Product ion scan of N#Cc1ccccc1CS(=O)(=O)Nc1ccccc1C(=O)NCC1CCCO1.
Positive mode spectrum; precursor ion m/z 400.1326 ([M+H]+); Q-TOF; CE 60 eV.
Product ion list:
85.065|8 C5H9O+
89.039|17 C7H5+
92.026|9
92.050|8 C6H6N+
110.006|19 C5H4NS+
116.050|100 C8H6N+
119.037|70 C7H5NO+
120.045|57 C7H6NO+
136.064|6 C7H8N2O+
165.071|7
165.996|43 C7H4NO2S+
180.081|9
190.066|7
193.089|17
206.084|15
207.092|15
234.079|27
235.087|50
